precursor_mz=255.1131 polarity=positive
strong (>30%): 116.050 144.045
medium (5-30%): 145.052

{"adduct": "[M+H-CH3OH]+", "formula": "C16H18N2O3", "fragments": "145.052 C9H7NO+; 144.045 C9H6NO+; 116.050 C8H6N+", "groups": "ester; amide; methoxy; benzene ring; indole", "smiles": "COC(=O)C1(NC(=O)c2cccc3cc[nH]c23)CCCC1", "name": "methyl 1-(1H-indole-7-amido)cyclopentane-1-carboxylate", "instrument": "Bruker timsTOF Pro 2", "collision_energy": "40 eV", "ccs": "158.3"}
